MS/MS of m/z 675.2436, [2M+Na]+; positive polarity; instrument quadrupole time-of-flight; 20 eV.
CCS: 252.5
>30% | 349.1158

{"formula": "C18H18N2O4"}
